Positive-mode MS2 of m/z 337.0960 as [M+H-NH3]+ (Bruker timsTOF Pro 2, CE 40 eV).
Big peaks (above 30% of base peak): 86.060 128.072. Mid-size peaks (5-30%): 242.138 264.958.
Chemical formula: C16H20ClN3O4
Formula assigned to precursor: C16H18ClN2O4+
Annotated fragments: 128.072 C6H10NO2+, 86.060 C4H8NO+
Structure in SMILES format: CC(=O)N1CC(O)CC1C(=O)NC(C)(C(N)=O)c1cccc(Cl)c1
